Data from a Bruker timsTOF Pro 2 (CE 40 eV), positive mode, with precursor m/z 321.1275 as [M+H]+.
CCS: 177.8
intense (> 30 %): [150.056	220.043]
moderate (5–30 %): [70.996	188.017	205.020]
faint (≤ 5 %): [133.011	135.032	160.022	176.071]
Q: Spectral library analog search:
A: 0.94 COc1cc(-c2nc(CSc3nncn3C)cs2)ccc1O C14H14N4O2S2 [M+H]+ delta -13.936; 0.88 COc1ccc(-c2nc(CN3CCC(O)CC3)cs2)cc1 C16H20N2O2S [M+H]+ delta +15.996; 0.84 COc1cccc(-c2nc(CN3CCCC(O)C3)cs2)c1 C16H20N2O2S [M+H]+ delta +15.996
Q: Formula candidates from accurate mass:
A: C16H20N2O3S (+2.4 ppm), C11H24ClF2N2O2P (-9.3 ppm), C13H22Cl2N4O (+9.9 ppm); 56 CHNOPSFCl formulas within 10 ppm
Q: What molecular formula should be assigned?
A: C16H20N2O3S
Q: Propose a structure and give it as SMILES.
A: COc1cc(-c2nc(CN3CCOCC3C)cs2)ccc1O
